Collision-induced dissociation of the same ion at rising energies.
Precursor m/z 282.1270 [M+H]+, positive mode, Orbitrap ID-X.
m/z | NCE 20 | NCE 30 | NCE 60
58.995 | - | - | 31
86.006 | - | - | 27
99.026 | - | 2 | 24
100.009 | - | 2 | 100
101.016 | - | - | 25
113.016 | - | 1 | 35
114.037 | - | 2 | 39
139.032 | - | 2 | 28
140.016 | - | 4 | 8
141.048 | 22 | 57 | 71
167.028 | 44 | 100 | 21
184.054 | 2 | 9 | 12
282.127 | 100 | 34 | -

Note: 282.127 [C13H20N3O2S+] is the top peak at low CE, replaced by 100.009 [C3H4N2S+] once the energy is high.
FRAGMENTS: 184.054 C7H10N3OS+, 167.028 C7H7N2OS+, 141.048 C6H9N2S+, 139.032 C6H7N2S+, 113.016 C4H5N2S+, 101.016 C3H5N2S+, 100.009 C3H4N2S+, 86.006 C3H4NS+
FORMULA: C13H19N3O2S
SMILES: CC(NC(=O)c1cnc(NC2CC2)s1)C1CCOC1
